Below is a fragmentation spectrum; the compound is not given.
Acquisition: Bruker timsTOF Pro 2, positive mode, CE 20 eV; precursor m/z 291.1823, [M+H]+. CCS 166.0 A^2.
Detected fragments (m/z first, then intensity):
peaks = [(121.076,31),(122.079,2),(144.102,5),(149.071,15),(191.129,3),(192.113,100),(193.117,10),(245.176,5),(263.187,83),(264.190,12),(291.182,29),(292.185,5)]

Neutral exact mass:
290.1743
Note: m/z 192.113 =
C10H14N3O+
What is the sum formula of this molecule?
C15H22N4O2
Degree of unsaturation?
7
Functional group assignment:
amide, lactam, piperazine
Structure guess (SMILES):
Cc1nc(C)c(C(=O)N2CCNC(=O)C2C(C)C)nc1C
What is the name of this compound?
3-(propan-2-yl)-4-(3,5,6-trimethylpyrazine-2-carbonyl)piperazin-2-one
